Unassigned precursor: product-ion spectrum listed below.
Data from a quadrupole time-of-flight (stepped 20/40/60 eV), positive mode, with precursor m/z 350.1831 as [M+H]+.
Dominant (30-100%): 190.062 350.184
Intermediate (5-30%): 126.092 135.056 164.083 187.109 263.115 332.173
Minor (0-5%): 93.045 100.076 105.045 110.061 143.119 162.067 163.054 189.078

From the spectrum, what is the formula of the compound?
C16H23N5O4
Which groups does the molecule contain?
amide, alcohol, methoxy, tertiary amine, morpholine, imidazole
Which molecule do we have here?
N-[2-hydroxy-3-(morpholin-4-yl)propyl]-6-methoxy-2-methylimidazo[1,2-b]pyridazine-3-carboxamide
Any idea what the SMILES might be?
COc1ccc2nc(C)c(C(=O)NCC(O)CN3CCOCC3)n2n1
